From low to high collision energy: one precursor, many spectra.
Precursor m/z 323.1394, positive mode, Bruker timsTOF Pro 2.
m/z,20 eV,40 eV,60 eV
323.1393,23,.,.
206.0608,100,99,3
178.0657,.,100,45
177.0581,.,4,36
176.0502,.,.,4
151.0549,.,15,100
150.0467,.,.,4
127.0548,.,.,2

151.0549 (C12H7+) becomes the base peak at high energy, while 206.0608 (C14H8NO+) holds that role at low energy.
1. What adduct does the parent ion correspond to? [M+H]+
2. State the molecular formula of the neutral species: C19H18N2O3
3. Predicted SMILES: c1cccc(-c2ccccc2C#N)c1C(=O)NCC1COCCO1
